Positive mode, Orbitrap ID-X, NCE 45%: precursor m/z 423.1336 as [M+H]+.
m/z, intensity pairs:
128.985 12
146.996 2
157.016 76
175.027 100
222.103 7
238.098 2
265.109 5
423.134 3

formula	C21H19ClN6O2
smiles	CCn1cc(Cl)c(C(=O)N2CCc3c(nc4cc(-c5ccccc5)[nH]n4c3=O)C2)n1
